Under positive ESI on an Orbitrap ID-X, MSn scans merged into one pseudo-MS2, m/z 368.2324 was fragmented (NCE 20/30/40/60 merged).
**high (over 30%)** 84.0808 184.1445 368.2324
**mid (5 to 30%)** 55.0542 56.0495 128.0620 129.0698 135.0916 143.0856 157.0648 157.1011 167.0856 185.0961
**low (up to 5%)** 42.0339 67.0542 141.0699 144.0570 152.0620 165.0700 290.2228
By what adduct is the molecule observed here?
[M+H]+
Assign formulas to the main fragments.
184.1445 C9H18N3O+, 157.0648 C11H9O+, 84.0808 C5H10N+
Annotation, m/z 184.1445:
C9H18N3O+
Name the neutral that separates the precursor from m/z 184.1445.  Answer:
C13H12O
Anything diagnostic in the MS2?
84.0808 = tetrahydropyridinium (piperidine type)
Write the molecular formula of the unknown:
C22H29N3O2
In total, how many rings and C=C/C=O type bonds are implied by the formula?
10
Translate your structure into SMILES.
O=C(C1CC12CCCc1ccccc12)N1CCCC(N2CCNCC2=O)C1
